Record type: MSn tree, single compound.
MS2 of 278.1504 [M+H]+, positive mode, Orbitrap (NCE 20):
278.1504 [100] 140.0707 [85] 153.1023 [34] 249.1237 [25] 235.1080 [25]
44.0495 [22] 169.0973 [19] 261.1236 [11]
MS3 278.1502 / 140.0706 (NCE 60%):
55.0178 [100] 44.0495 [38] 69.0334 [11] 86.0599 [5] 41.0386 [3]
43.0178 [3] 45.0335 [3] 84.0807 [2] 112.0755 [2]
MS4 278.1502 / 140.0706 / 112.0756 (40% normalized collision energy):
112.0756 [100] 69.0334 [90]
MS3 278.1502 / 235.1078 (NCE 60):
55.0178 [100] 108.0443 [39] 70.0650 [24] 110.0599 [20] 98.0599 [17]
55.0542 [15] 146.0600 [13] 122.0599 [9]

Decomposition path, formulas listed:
C14H20N3O3+, minus C2H5N gives C12H15N2O3+
{"formula": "C14H19N3O3", "smiles": "NCCOc1ccc(NC(=O)C2CCC(=O)NC2)cc1"}
